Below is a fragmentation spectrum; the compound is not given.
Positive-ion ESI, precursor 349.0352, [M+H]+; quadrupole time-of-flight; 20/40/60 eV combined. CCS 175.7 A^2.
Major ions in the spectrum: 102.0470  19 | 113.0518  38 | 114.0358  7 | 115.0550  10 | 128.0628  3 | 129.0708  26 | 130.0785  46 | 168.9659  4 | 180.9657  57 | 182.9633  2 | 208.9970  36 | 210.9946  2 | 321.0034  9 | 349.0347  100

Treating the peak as [M+H]+ leaves a neutral of 349.0352 - 1.0073 = 348.0279 Da.
Allowing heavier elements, C16H14BrFN2O fits at +1.6 ppm (RDBE 10).
Annotated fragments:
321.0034 C14H11BrFN2O+, loss of ethylene (C2H4)
113.0518 C5H6FN2+, loss of C11H9BrO
Suggested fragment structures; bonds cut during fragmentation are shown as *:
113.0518 *Nc1ccncc1F
Hence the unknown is O=C(Nc1ccncc1F)C1(c2ccc(Br)cc2)CCC1, corresponding to C16H14BrFN2O.
